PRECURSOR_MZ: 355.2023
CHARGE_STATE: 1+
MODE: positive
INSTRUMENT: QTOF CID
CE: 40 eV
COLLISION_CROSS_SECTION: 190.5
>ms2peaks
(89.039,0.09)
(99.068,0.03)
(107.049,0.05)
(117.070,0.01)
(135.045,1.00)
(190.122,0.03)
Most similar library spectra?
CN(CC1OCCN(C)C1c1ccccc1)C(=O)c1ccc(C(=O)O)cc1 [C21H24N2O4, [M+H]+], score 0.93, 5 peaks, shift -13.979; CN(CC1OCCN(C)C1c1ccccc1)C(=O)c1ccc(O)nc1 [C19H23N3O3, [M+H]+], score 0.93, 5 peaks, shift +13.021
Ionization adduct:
[M+H]+
Formulas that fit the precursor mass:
C21H26N2O3 (+1.9 ppm), C18H30ClF3O (+3.7 ppm), C13H31ClN6OS (-5.2 ppm), C21H26F4 (-5.8 ppm), C16H32FO5P (-6.0 ppm); 44 CHNOPSFCl formulas within 10 ppm
Formula:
C21H26N2O3
For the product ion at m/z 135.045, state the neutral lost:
C13H20N2O
Annotated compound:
3-(hydroxymethyl)-N-methyl-N-{[(2S,3S)-4-methyl-3-phenylmorpholin-2-yl]methyl}benzamide
Output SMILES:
CN(CC1OCCN(C)C1c1ccccc1)C(=O)c1cccc(CO)c1
